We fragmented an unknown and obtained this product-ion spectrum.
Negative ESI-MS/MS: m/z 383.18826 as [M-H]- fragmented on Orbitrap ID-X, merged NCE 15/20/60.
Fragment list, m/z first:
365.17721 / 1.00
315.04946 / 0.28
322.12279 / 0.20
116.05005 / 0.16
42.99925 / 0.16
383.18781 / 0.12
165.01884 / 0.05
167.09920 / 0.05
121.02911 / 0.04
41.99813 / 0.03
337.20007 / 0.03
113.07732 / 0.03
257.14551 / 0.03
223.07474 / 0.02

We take [M-H]-, so the intact neutral weighs 383.18826 + 1.0073 = 384.1955 Da.
The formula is C19H25BN4O4 (-3.5 ppm, RDBE 10).
Fragment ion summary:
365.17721 C19H22BN4O3-, loss of water (H2O)
167.09920 C7H12BN2O2-, loss of C12H12N2O2
116.05005 C8H6N-, loss of C11H18BN3O4
42.99925 BO2-, loss of C19H24N4O2
Compound: Bortezomib. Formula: C19H25BN4O4. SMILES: CC(C)CC(NC(=O)C(Cc1ccccc1)NC(=O)c1cnccn1)B(O)O.
To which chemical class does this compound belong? Organic acids and derivatives > Carboxylic acids and derivatives > Amino acids, peptides, and analogues
